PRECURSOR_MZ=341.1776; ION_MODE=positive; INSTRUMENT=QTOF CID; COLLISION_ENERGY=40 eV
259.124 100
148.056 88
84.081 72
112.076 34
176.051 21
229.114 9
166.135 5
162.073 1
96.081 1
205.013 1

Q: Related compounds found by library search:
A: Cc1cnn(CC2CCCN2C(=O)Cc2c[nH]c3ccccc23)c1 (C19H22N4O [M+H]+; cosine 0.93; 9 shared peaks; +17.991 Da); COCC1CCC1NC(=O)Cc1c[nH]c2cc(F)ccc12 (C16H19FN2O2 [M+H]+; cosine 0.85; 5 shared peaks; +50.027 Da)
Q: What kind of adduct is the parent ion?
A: [M+H]+
Q: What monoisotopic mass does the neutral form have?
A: 340.1699
Q: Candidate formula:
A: C19H21FN4O
Q: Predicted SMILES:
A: C1CC(Cn2cc(C)cn2)N(C(=O)Cc2c[nH]c3cc(F)ccc23)C1
